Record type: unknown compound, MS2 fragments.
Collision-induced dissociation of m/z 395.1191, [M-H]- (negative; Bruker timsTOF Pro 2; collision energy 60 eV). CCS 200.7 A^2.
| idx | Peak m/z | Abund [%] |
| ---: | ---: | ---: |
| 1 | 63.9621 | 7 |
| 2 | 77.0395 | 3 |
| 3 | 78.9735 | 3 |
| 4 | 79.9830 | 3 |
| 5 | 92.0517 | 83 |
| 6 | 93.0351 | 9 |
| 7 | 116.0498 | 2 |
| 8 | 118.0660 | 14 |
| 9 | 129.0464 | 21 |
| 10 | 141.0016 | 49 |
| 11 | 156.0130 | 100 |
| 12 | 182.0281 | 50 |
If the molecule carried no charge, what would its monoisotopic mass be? 396.1256
Calculated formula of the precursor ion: C20H19N4O3S-
Which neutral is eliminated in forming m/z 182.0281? C12H11N3O
MolecularFormula: C20H20N4O3S
What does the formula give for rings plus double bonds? 13
Output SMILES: O=C(c1ccc2nccnc2c1)N1CCC(NS(=O)(=O)c2ccccc2)CC1
